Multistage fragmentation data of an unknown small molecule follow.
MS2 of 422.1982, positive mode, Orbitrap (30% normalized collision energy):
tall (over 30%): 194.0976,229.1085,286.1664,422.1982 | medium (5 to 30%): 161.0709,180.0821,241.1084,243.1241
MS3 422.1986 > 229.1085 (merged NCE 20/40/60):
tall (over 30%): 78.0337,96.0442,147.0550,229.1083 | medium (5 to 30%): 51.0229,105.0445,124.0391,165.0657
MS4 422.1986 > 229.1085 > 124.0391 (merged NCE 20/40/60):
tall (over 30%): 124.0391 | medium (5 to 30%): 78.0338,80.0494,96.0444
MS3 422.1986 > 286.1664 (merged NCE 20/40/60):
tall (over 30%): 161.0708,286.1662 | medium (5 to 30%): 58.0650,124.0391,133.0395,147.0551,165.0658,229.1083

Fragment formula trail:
C23H25FN5O2+ -(C11H12FNO)-> C12H13N4O+
C23H25FN5O2+ -(C8H5FO)-> C15H20N5O+
Q: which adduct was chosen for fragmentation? [M+H]+. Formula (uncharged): C23H24FN5O2. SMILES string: O=C(Cc1ccc(F)cc1)N1CCCN(c2ncccc2-c2nc(C3CC3)no2)CC1. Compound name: 1-{4-[3-(3-CYCLOPROPYL-1,2,4-OXADIAZOL-5-YL)PYRIDIN-2-YL]-1,4-DIAZEPAN-1-YL}-2-(4-FLUOROPHENYL)ETHAN-1-ONE.
